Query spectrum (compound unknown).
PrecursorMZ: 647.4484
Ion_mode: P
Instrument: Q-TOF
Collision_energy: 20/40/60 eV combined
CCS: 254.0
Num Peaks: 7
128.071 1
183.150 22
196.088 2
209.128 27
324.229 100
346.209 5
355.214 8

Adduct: [2M+H]+
Formula: C17H29N3O3
Smiles: OC1CCC(NC(=O)N2CCC(N3CCCCC3=O)CC2)CC1
